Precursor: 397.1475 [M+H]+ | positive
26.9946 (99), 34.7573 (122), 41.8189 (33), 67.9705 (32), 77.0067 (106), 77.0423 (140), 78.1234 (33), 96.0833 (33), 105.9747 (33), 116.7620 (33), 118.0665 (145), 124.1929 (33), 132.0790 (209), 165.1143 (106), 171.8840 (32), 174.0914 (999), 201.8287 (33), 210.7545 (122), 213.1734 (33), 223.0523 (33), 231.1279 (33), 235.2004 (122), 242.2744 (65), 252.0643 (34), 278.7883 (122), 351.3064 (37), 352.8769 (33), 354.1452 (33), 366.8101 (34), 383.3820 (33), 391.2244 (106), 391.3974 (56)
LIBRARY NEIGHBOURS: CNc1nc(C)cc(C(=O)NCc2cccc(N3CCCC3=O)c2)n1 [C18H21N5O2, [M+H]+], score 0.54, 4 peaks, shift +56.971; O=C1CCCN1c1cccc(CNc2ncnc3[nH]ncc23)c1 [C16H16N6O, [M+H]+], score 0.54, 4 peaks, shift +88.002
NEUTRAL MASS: 396.1398
FORMULA: C21H18F2N4O2
PRECURSOR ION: C21H19F2N4O2+
RDBE: 14
SMILES: CC(NC(=O)c1ccn(-c2c(F)cccc2F)n1)c1ccc2c(c1)CCC(=O)N2
INSTRUMENT: Bruker timsTOF Pro 2
COLLISION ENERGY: 20/40/60 eV combined
CCS: 261.9
